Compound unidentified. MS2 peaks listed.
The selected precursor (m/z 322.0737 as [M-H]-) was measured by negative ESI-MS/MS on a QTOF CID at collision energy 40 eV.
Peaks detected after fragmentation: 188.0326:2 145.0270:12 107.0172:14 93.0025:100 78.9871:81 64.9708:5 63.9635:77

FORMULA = C13H16F3NO3S
GROUPS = amide; benzene ring; trifluoromethyl
SMILES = CCS(=O)(=O)CC(C)NC(=O)c1ccc(C(F)(F)F)cc1
